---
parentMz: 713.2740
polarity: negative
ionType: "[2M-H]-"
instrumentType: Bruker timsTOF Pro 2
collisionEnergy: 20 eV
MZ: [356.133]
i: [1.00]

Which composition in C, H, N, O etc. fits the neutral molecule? C15H18F3N5O2
